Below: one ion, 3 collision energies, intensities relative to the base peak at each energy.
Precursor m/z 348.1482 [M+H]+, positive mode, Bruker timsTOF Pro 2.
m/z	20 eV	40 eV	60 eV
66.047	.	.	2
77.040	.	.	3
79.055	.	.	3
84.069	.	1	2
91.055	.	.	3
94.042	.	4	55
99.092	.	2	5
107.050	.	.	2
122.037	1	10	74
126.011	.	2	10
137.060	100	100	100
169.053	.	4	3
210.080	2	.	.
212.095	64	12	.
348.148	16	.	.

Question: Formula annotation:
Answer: C18H22ClN3O2
Question: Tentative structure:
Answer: COc1cc(CN2CCN(Cc3ccc(Cl)cn3)CC2)ccc1O
